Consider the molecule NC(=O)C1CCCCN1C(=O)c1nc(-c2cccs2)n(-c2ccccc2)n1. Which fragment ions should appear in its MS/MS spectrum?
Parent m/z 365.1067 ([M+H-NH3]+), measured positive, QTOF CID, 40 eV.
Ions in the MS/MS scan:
INTENSE [>30%]: m/z 254.039 [C13H8N3OS+]
MODERATE [5-30%]: m/z 145.039
FAINT [<5%]: m/z 337.112 [C18H17N4OS+] 272.051 228.062 117.044 89.040
Collision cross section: 192.1
